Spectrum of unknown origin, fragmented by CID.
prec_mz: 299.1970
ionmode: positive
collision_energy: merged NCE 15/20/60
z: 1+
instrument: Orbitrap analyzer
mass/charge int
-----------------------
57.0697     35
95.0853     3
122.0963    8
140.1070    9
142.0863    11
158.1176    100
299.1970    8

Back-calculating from [M+H]+, 299.1970 - 1.0073 yields a neutral mass of 298.1897 Da.
Searched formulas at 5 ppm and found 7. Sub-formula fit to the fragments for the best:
C8H26N8O2S -0.7 ppm, 81%
C15H26N2O4 +1.6 ppm, 100%
C16H22N6 -2.9 ppm, 28%
Top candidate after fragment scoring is C15H26N2O4 at +1.6 ppm with RDBE 4.
What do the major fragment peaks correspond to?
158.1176 C8H16NO2+, loss of C7H11NO2
142.0863 C7H12NO2+, loss of C8H15NO2
140.1070 C8H14NO+, loss of C7H13NO3
122.0963 C8H12N+, loss of C7H15NO4
95.0853 C7H11+, loss of C8H16N2O4
57.0697 C4H9+, loss of C11H18N2O4; butyl cation
Annotation: CC(C)(C)C(=O)NCC(=O)N1CCC(CCC(=O)O)CC1, C15H26N2O4
